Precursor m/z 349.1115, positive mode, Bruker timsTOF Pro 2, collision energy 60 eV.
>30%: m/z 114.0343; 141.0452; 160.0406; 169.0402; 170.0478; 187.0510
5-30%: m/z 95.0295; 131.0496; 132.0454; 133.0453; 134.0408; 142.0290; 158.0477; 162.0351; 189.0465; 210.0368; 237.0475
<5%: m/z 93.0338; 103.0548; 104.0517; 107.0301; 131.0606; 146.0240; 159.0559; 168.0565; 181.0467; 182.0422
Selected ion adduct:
[M+H]+
Computed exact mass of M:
348.1034
Interpreted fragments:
237.0475 C11H7F2N2O2+; 170.0478 C10H6N2O+; 169.0402 C10H5N2O+; 158.0477 C9H6N2O+; 142.0290 C9H4NO+; 141.0452 C9H5N2+; 95.0295 C6H4F+; 93.0338 C6H5O+
The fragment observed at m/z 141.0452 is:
C9H5N2+
What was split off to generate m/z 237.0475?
C5H8N2O
Composition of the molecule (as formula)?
C16H14F2N4O3
Structural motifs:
amide, benzene ring, pyrazole
Assigned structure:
Cc1cc(CNC(=O)c2c[nH]nc2-c2cccc(OC(F)F)c2)no1
